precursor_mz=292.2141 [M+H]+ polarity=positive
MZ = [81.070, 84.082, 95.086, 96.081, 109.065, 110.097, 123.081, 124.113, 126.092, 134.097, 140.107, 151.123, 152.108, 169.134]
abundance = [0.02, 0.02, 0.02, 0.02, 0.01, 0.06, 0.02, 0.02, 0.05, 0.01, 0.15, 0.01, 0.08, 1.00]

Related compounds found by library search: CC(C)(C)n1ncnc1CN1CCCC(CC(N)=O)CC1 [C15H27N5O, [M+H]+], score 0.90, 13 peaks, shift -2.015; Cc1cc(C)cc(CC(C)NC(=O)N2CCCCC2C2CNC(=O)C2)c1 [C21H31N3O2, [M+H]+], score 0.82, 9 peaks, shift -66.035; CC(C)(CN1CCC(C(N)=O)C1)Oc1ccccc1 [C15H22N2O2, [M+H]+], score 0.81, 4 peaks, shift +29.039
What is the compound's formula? C15H25N5O
Are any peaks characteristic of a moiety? 84.082 = tetrahydropyridinium (piperidine type)
Anyone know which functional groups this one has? amide; tertiary amine; piperidine
Structural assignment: NC(=O)CCC1CCCN(Cc2nnc3n2CCCC3)C1
MS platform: Bruker timsTOF Pro 2
Collision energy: 40 eV
CCS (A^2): 167.6
